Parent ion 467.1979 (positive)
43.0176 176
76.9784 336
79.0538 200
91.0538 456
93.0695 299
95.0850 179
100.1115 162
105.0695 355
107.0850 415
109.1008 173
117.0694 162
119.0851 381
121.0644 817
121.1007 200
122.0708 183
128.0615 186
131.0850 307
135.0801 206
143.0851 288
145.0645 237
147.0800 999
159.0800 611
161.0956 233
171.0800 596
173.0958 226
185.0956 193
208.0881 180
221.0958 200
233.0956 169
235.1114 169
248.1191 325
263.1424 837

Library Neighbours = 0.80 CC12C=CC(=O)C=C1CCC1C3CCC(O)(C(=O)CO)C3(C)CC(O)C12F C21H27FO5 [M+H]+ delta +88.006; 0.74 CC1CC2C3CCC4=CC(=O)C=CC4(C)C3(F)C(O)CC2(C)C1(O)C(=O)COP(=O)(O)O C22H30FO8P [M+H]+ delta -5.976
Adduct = [M+H]+
Candidate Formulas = C23H32Cl2N4O2 (+0.8 ppm), C14H36ClN6O5PS (+2.6 ppm), C21H27F5N2O4 (+3.3 ppm), C25H32ClFO5 (-3.4 ppm); 122 CHNOPSFCl formulas within 5 ppm
Formula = C25H32ClFO5
Name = Clobetasol propionate
Smiles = CCC(=O)OC1(C(=O)CCl)C(C)CC2C3CCC4=CC(=O)C=CC4(C)C3(F)C(O)CC21C
Instrument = Orbitrap ID-X
Collision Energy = NCE 60
